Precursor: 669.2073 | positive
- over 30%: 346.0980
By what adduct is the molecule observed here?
[2M+Na]+
Monoisotopic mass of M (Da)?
323.1081
Chemical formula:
C15H15F2N3O3
Sum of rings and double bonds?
9
Which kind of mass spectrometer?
Bruker timsTOF Pro 2
Collision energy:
40 eV
Collision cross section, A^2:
237.4
